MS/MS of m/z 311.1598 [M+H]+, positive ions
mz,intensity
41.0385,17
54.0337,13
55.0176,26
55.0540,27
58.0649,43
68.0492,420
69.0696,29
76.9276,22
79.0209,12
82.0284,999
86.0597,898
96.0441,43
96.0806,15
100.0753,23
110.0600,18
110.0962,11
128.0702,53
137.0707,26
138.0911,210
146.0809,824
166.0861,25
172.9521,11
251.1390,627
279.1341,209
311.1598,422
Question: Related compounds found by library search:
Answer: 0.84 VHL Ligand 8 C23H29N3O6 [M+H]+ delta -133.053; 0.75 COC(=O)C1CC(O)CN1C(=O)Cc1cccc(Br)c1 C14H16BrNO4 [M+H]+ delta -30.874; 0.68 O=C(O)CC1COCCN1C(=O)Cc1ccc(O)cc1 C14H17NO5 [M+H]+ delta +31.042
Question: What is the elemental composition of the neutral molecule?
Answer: C15H22N2O5
Question: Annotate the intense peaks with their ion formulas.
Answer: 279.1341 C14H19N2O4+; 251.1390 C13H19N2O3+; 146.0809 C6H12NO3+; 138.0911 C8H12NO+; 128.0702 C6H10NO2+; 86.0597 C4H8NO+; 82.0284 C4H4NO+; 68.0492 C4H6N+
Question: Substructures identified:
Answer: ester, amide, alcohol, methoxy, pyrrolidine
Question: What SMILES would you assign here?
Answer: CC(C)C(C(=O)N1CC(O)CC1C(=O)OC)c1cc(C)no1
Question: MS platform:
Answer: Orbitrap ID-X
Question: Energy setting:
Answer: NCE 15/20/30/60 merged
